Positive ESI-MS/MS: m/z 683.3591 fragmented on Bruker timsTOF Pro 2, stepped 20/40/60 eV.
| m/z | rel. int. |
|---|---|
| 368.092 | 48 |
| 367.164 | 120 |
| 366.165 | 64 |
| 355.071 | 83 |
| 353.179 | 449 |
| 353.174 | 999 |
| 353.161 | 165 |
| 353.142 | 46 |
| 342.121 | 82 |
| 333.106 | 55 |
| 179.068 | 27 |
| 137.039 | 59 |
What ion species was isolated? [2M+Na]+
Predicted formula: C18H23FN4O
Which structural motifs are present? amide; aniline nitrogen; benzene ring; pyrrolidine; pyrazole; aryl fluoride
Give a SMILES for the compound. Cc1cc(C)n(C(C)C(=O)Nc2c(F)cccc2N2CCCC2)n1
